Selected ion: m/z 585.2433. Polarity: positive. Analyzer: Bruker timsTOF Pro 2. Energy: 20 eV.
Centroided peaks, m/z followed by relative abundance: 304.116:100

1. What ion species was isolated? [2M+Na]+
2. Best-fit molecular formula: C14H19NO5
3. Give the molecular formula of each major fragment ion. 304.116 C14H19NNaO5+
